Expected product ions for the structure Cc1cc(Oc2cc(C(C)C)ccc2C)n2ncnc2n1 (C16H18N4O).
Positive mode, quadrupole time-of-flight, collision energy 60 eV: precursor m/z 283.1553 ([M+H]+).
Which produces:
- intense (> 30 %): 77.0391 [C6H5+] 79.0547 [C6H7+] 91.0546 [C7H7+] 103.0545 [C8H7+] 105.0702 [C8H9+] 109.0513 [C4H5N4+] 115.0546 [C9H7+] 117.0701 [C9H9+]
- moderate (5–30 %): 131.0623 144.0812 170.0717 225.1140 [C13H13N4+]
CCS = 171.8
